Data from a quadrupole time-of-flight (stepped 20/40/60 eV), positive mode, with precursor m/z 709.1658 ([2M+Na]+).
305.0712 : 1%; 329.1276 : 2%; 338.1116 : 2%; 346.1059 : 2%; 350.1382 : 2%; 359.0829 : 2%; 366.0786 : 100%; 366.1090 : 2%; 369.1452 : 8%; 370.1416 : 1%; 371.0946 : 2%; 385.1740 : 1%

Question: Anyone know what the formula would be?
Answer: C15H18FNO5S
